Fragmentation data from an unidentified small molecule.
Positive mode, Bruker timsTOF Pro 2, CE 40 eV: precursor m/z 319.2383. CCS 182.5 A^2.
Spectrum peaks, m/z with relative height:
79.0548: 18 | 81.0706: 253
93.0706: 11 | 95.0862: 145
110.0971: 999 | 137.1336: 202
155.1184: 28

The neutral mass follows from [M+H]+ as 319.2383 - 1.0073 = 318.2310 Da.
Formula: C19H30N2O2, +0.9 ppm, RDBE 6 (one of 10 candidates at 10 ppm).
Product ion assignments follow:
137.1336 C10H17+, loss of C9H14N2O2
110.0971 C7H12N+, loss of C12H19NO2
95.0862 C7H11+, loss of C12H20N2O2
81.0706 C6H9+, loss of C13H22N2O2
Observed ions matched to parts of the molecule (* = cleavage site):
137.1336 *C1CCC2CCCCC2C1
110.0971 *C1C2CCCC2CN1*
The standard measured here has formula C19H30N2O2 and structure C12CCCCC1CC(C(=O)N1CC3CCCC3C1C(N)=O)CC2.
